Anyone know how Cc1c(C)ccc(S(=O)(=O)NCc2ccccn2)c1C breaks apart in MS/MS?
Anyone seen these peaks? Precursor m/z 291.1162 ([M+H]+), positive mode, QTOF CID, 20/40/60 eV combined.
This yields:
> 30 %: m/z 91.054 119.086 291.117
5–30 %: m/z 77.038 92.051 103.054 104.062 107.061 115.054 117.070 171.023 183.048 273.106
≤ 5 %: m/z 65.039 79.054 93.070 137.017 210.120 225.138 255.095
